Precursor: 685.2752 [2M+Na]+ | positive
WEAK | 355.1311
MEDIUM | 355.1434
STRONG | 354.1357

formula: C19H17N5O
instrument: Bruker timsTOF Pro 2
collision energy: 40 eV
ccs: 271.9
